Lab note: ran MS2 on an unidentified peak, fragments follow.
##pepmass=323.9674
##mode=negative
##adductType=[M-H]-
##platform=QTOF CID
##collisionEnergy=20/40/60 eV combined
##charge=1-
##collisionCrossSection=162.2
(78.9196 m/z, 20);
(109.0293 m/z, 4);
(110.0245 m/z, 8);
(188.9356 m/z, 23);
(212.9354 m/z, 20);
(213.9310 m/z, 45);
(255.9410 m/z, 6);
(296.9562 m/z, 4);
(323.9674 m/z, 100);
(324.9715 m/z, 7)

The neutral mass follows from [M-H]- as 323.9674 + 1.0073 = 324.9747 Da.
The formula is C13H9BrFNO3 (-0.9 ppm, RDBE 9).
Peak-by-peak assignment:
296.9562 C12H7BrFO3-, loss of hydrogen cyanide (CHN)
255.9410 C9H4BrFNO2-, loss of C4H4O
213.9310 C7H2BrFNO-, loss of C6H6O2
212.9354 C8H3BrFO-, loss of C5H5NO2
188.9356 C6H3BrFO-, loss of C7H5NO2
110.0245 C5H4NO2-, loss of C8H4BrFO
109.0293 C6H5O2-, loss of C7H3BrFNO
78.9196 Br-, loss of C13H8FNO3; bromide
Fragmentation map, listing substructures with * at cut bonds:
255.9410 *C(=O)NC1COc2cc(F)c(Br)cc21
212.9354 *C1COc2cc(F)c(Br)cc21
188.9356 *Oc1cc(F)c(Br)cc1*
110.0245 *NC(=O)c1ccco1
Identity: N-(5-bromo-6-fluoro-2,3-dihydro-1-benzofuran-3-yl)furan-2-carboxamide, C13H9BrFNO3, structure O=C(NC1COc2cc(F)c(Br)cc21)c1ccco1.
